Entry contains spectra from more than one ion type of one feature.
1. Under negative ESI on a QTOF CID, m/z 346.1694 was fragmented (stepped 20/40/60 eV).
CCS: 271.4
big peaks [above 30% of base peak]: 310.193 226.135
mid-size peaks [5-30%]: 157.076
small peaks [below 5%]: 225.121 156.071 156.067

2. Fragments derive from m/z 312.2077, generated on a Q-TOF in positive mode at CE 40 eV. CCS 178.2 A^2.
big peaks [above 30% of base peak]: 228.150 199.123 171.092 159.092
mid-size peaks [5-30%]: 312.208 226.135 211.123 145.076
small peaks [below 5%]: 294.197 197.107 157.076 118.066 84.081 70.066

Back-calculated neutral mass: 311.2000 from 346.1694 as [M+Cl]-; 311.2004 from 312.2077 as [M+H]+.
1. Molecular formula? C19H25N3O
2. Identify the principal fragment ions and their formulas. from the [M+Cl]- precursor, 310.193 C19H24N3O-, 226.135 C14H16N3-, 157.076 C10H9N2-
3. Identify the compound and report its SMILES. C1CCC(c2nc(-c3ccccc3)c[nH]2)CN1C(=O)CC(C)C
